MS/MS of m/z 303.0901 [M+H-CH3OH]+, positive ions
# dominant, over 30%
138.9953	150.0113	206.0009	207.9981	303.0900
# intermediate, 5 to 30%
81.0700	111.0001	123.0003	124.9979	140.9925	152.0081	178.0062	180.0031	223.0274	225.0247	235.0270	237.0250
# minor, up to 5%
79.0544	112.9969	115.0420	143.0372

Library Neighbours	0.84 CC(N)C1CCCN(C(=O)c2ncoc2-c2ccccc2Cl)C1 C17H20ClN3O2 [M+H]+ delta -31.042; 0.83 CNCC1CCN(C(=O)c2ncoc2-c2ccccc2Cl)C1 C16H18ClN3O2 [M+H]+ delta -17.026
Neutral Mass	334.1084
Formula	C17H19ClN2O3
Fragments	235.0270 C11H8ClN2O2+; 223.0274 C10H8ClN2O2+; 206.0009 C10H5ClNO2+; 178.0062 C9H5ClNO+; 150.0113 C8H5ClN+; 111.0001 C6H4Cl+; 81.0700 C6H9+; 79.0544 C6H7+
Smiles	COC1CCCC1CNC(=O)c1ncoc1-c1ccccc1Cl
Instrument	Bruker timsTOF Pro 2
Collision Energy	stepped 20/40/60 eV
Ccs	160.7
